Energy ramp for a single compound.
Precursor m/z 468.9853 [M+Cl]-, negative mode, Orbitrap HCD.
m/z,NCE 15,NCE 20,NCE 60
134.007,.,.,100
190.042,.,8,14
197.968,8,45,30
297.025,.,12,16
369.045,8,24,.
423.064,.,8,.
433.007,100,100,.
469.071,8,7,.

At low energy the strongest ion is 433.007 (C19H14ClN2O4S2-), but at high energy 134.007 (C7H4NS-) outgrows it.
Fragments	433.007 C19H14ClN2O4S2-, 197.968 C7H4NO2S2-, 190.042 C11H9ClN-, 134.007 C7H4NS-
Formula	C19H15ClN2O4S2
Smiles	c12cc(S(=O)(=O)n3c(CCCC(=O)O)cc4cc(Cl)ccc43)ccc1ncs2
Name	Lanifibranor
